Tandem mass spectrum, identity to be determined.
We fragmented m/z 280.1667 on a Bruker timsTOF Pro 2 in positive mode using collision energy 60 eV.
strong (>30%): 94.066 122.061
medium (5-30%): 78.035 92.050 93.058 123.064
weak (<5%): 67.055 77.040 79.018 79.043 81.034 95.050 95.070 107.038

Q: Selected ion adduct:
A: [M+H]+
Q: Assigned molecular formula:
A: C14H21N3O3
Q: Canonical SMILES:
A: COc1ccc(CN2CCCC(O)(CC(N)=O)C2)cn1
